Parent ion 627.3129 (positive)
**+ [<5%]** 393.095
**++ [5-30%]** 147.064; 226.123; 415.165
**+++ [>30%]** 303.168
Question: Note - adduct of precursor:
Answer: [2M+Na]+
Question: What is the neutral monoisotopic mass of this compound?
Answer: 302.1630
Question: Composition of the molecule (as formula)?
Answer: C17H22N2O3
Question: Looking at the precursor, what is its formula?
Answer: C34H44N4NaO6+
Question: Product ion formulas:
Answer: 226.123 C15H16NO+
Question: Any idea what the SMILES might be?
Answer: CCOc1cccc2[nH]cc(CC(=O)N3CCOC(C)C3)c12
Question: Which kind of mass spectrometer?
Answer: Bruker timsTOF Pro 2
Question: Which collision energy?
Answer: stepped 20/40/60 eV
Question: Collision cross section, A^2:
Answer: 228.2
